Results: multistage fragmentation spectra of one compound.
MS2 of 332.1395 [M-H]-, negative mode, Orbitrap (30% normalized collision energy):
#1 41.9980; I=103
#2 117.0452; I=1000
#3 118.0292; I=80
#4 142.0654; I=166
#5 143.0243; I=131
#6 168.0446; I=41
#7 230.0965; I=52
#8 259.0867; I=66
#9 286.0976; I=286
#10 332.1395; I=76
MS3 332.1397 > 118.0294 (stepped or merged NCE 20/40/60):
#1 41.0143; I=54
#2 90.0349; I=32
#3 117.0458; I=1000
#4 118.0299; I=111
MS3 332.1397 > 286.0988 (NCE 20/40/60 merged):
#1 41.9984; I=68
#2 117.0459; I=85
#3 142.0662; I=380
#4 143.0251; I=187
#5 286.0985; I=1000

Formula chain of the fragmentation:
C20H18N3O2- -(C13H14N2O)-> C7H4NO-
C20H18N3O2- -(C2H6O)-> C18H12N3O-
Question: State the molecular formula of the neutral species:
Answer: C20H19N3O2
Question: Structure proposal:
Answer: CCOc1ccccc1C=NNC(=O)c1cc2ccccc2nc1C
